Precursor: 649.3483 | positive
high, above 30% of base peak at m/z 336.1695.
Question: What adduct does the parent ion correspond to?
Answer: [2M+Na]+
Question: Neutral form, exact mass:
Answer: 313.1790
Question: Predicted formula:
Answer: C18H23N3O2
Question: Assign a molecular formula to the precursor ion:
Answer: C36H46N6NaO4+
Question: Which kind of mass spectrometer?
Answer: Bruker timsTOF Pro 2
Question: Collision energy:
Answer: 20 eV
Question: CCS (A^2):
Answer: 270.8
